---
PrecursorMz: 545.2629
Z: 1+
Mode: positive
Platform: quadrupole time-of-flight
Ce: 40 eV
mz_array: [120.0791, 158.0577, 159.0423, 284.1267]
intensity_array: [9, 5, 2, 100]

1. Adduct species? [2M+Na]+
2. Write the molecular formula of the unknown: C15H19NO3
3. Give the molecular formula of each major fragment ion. 284.1267 C15H19NNaO3+; 158.0577 C8H9NNaO+; 120.0791 C6H11NNa+
4. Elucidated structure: Cc1ccccc1C(=O)NC1(C(=O)O)CCCCC1
